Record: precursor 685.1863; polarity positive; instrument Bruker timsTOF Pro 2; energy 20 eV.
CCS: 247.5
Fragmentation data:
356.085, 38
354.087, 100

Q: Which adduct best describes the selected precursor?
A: [2M+Na]+
Q: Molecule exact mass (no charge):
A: 331.0975
Q: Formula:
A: C18H18ClNO3
